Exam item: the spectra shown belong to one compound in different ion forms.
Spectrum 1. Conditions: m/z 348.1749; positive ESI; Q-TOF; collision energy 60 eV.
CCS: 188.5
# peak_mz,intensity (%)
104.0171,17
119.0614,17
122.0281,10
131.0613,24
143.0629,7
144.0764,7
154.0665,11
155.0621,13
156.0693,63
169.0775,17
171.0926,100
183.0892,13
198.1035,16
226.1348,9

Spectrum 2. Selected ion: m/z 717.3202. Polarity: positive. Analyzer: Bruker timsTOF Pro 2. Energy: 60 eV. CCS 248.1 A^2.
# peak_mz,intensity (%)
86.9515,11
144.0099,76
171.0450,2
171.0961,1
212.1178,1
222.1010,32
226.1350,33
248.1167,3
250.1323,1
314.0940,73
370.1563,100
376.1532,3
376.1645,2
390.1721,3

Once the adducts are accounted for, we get 347.1676 from 348.1749 as [M+H]+; 347.1655 from 717.3202 as [2M+Na]+.
Q: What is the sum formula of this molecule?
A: C18H25N3O2S
Q: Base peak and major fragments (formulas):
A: from the [M+H]+ precursor, 171.0926 C11H11N2+; 169.0775 C11H9N2+; 156.0693 C10H8N2+; 119.0614 C7H7N2+; 104.0171 C3H6NOS+
Q: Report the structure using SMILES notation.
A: C1=C(c2c[nH]c3ncccc23)CCN(CCS(=O)(=O)C(C)(C)C)C1
Q: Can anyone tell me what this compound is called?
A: 1-[2-(2-methylpropane-2-sulfonyl)ethyl]-4-{1H-pyrrolo[2,3-b]pyridin-3-yl}-1,2,3,6-tetrahydropyridine
